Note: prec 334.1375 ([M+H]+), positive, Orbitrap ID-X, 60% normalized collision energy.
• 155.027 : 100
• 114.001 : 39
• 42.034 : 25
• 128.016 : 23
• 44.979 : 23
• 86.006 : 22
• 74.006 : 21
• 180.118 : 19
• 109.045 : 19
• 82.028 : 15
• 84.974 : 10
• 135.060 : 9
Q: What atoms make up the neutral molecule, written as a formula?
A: C17H20FN3OS
Q: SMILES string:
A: CNc1snc(C)c1C(=O)N1CCC(Cc2ccc(F)cc2)C1
